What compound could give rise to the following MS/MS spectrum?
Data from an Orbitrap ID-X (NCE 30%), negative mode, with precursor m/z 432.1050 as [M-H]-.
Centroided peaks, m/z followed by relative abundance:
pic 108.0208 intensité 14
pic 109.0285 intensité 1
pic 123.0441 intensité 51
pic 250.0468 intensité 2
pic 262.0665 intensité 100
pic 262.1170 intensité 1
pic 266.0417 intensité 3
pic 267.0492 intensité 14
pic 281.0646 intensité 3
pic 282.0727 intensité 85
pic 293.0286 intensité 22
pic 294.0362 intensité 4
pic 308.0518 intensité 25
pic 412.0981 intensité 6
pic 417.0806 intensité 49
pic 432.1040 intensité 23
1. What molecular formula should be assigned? C22H18F3NO5
2. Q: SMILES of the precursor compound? COc1cccc(Oc2ccc(C(F)(F)F)cc2NC(=O)c2ccc(O)c(OC)c2)c1
